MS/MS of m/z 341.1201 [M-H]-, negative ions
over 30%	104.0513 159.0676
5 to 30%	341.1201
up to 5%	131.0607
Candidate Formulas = C14H27ClO5S (+1.8 ppm), C16H18N6OS (+3.2 ppm), C15H25F3OS2 (-7.4 ppm); 73 CHNOPSFCl formulas within 10 ppm
Formula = C16H18N6OS
Rdbe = 11
Groups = amide, benzene ring, thiazole
Smiles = CCC(C)(NC(=O)Cc1ccc(-n2cnnn2)cc1)c1nccs1
Name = 2-[4-(1H-1,2,3,4-tetrazol-1-yl)phenyl]-N-[2-(1,3-thiazol-2-yl)butan-2-yl]acetamide
Instrument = Bruker timsTOF Pro 2
Collision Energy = 20 eV
Ccs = 182.7
